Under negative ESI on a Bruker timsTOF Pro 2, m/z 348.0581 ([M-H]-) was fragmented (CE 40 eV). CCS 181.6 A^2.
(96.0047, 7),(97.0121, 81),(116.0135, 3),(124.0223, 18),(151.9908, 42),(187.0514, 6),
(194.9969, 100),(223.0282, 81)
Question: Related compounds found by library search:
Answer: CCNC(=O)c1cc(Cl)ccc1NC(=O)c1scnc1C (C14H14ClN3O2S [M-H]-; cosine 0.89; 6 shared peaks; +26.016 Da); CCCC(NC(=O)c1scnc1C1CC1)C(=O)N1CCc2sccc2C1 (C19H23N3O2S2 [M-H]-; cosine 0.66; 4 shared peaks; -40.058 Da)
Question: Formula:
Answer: C16H16ClN3O2S
Question: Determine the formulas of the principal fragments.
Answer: 223.0282 C10H8ClN2O2-, 194.9969 C8H4ClN2O2-, 151.9908 C7H3ClNO-
Question: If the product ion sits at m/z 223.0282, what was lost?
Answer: C6H7NS
Question: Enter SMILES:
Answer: CCNC(=O)c1ccc(Cl)cc1NC(=O)c1scnc1C1CC1
